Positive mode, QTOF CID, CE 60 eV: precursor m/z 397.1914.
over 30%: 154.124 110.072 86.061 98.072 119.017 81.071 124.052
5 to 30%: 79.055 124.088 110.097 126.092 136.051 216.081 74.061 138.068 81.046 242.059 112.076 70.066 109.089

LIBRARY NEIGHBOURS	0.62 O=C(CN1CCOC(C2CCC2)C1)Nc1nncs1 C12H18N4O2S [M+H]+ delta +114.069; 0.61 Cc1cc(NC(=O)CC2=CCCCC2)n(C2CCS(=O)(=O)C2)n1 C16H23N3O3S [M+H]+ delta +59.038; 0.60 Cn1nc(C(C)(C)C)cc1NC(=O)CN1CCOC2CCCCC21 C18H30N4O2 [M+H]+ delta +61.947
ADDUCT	[M+H]+
NEUTRAL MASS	396.1831
CANDIDATE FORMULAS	C18H26ClFN6O (+0.1 ppm), C18H28N4O4S (+2.5 ppm), C11H22F6N8O (+5.2 ppm), C14H30FN6O2PS (-7.9 ppm); 93 CHNOPSFCl formulas within 10 ppm
FORMULA	C18H28N4O4S
FRAGMENTS	154.124 C9H16NO+, 124.052 C5H6N3O+, 119.017 C4H7O2S+, 110.072 C5H8N3+, 98.072 C4H8N3+, 86.061 C4H8NO+, 81.071 C6H9+, 79.055 C6H7+
SMILES	Cc1cc(NC(=O)CN2CCOCC3(CCC3)C2)n(C2CCS(=O)(=O)C2)n1
